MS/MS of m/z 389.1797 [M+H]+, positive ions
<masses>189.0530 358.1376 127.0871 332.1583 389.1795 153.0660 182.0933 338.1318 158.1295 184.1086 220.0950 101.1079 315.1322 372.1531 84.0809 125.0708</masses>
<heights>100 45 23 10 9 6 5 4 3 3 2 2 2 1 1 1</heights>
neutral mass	388.1722
formula	C17H23F3N4O3
fragments	358.1376 C16H19F3N3O3+, 332.1583 C15H21F3N3O2+, 189.0530 C9H8F3O+, 153.0660 C7H9N2O2+, 127.0871 C6H11N2O+
neutral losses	CH5N (methylamine) to 358.1376
rdbe	7
smiles	CNC(=O)NC1CCN(C(=O)NCc2ccc(OC)cc2C(F)(F)F)CC1
instrument	Bruker timsTOF Pro 2
collision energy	20 eV
ccs	186.4
